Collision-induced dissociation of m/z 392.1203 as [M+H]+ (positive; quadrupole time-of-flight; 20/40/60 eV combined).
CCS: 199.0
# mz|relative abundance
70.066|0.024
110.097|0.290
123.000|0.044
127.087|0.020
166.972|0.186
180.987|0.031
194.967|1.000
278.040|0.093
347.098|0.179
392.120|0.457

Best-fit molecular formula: C19H22ClN3O2S. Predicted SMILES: NC(=O)C1CCCN1C1CCN(C(=O)c2cc3c(Cl)cccc3s2)CC1.
